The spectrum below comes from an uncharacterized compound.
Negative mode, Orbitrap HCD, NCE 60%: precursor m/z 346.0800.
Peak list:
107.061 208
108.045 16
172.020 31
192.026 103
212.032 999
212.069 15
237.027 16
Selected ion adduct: [M-H]-. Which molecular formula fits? C17H12F3N3O2. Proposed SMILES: Cc1ccnc(NC(=O)c2c[nH]c3c(C(F)(F)F)cccc3c2=O)c1.
